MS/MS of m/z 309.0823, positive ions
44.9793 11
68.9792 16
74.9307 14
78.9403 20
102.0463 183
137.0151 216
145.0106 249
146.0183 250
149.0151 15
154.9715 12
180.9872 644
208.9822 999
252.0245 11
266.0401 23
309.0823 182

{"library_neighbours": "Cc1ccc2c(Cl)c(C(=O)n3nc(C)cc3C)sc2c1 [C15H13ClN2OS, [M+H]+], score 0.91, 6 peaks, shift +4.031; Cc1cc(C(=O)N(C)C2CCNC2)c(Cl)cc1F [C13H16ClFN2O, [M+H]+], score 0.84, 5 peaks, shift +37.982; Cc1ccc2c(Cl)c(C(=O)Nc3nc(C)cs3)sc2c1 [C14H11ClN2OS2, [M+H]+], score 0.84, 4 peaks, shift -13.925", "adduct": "[M+H]+", "neutral_mass": "308.0750", "formula": "C15H17ClN2OS", "precursor_ion": "C15H18ClN2OS+", "fragments": "208.9822 C10H6ClOS+, 180.9872 C9H6ClS+, 146.0183 C9H6S+", "smiles": "O=C(c1sc2cc(C)ccc2c1Cl)N1CCN(C)CC1", "instrument": "Orbitrap ID-X, MSn scans merged into one pseudo-MS2", "collision_energy": "NCE 20/30/40/60 merged"}
